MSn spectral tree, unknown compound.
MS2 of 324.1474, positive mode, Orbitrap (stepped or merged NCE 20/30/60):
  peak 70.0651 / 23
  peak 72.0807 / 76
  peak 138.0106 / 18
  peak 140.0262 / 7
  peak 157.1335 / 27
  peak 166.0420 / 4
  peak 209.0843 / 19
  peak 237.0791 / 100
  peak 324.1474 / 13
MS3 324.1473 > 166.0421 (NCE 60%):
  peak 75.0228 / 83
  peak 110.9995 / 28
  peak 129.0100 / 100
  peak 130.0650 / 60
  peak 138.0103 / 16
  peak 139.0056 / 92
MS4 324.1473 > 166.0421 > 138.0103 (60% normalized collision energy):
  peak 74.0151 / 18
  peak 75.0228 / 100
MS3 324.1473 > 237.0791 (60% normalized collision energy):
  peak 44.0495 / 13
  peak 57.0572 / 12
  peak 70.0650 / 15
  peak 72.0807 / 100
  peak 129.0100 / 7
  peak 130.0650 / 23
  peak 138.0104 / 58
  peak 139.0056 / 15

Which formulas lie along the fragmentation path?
C16H23ClN3O2+ -(C7H14N2O2)-> C9H9ClN+ -(C2H4)-> C7H5ClN+
C16H23ClN3O2+ -(C4H9NO)-> C12H14ClN2O+
What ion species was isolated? [M+H]+. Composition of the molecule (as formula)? C16H22ClN3O2. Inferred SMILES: C1CN(c2ccccc2Cl)C(=O)C1N(C)CC(=O)NC(C)C. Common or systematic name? 2-{[1-(2-chlorophenyl)-2-oxopyrrolidin-3-yl](methyl)amino}-N-(propan-2-yl)acetamide.
